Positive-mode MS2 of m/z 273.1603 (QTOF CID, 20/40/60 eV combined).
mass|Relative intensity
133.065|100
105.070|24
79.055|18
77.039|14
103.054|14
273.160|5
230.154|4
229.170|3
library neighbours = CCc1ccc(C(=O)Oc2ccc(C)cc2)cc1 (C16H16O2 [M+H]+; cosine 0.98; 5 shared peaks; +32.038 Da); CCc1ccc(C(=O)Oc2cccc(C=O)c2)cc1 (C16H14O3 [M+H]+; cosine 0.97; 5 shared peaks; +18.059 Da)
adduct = [M+H-NH3]+
candidate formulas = C9H23N9S (-0.5 ppm), C16H23N3O2 (+1.9 ppm), C14H28NO3P (-3.8 ppm), C11H24ClN7 (+4.8 ppm), C9H20FN9O (+7.2 ppm); 9 CHNOPSFCl formulas within 10 ppm
formula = C16H23N3O2
precursor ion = C16H21N2O2+
fragments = 133.065 C9H9O+, 105.070 C8H9+, 79.055 C6H7+
smiles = CCc1ccc(C(=O)N2CCCCC2CNC(N)=O)cc1
